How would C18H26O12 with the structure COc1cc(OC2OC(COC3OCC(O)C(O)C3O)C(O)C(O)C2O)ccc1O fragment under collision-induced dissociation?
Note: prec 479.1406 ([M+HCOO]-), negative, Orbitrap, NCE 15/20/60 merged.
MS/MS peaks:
44.9978 45 CHO2-
59.0135 644 C2H3O2-
69.0343 62 C4H5O-
71.0136 516 C3H3O2-
73.0292 75 C3H5O2-
83.0135 41 C4H3O2-
85.0292 104 C4H5O2-
89.0242 299 C3H5O3-
97.0293 82 C5H5O2-
101.0242 82 C4H5O3-
113.0243 50 C5H5O3-
124.0163 248 C6H4O3-
125.0243 154 C6H5O3-
131.0349 132 C5H7O4-
139.0399 100 C7H7O3-
149.0455 272 C5H9O5-
191.0559 88 C7H11O6-
233.0659 53 C9H13O7-
293.0864 999 C11H17O9-
433.1334 695 C18H25O12-
